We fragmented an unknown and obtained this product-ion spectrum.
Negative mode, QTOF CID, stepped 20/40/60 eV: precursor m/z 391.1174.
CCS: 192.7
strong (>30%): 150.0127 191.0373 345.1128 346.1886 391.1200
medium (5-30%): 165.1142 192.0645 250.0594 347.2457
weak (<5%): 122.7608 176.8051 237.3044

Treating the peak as [M+HCOO]- leaves a neutral of 391.1174 - 44.9982 = 346.1192 Da.
Formula: C17H19ClN4O2, -1.3 ppm, RDBE 10 (one of 87 candidates at 10 ppm).
Fragment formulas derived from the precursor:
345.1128 C17H18ClN4O2-, loss of formic acid from the adduct (CH2O2)
191.0373 C10H8ClN2-, loss of C8H12N2O4
Structure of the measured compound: 1-(4-chlorophenyl)-N,3-dimethyl-N-[(1s,3s)-3-carbamoylcyclobutyl]-1H-pyrazole-4-carboxamide, C17H19ClN4O2, Cc1nn(-c2ccc(Cl)cc2)cc1C(=O)N(C)C1CC(C(N)=O)C1.
